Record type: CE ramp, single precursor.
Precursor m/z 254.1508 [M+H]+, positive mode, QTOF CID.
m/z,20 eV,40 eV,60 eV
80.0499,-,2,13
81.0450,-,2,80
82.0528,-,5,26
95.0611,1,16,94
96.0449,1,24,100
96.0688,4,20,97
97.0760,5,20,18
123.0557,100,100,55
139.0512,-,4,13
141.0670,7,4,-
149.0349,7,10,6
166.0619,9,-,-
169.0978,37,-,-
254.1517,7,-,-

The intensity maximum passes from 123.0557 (C6H7N2O+) at low energy to 96.0449 (C5H6NO+) at high energy.
Which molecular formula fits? C12H19N3O3. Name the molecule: ethyl 1-methyl-4-{[(propan-2-yl)carbamoyl]amino}-1H-pyrrole-2-carboxylate. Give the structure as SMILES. CCOC(=O)c1cc(NC(=O)NC(C)C)cn1C.
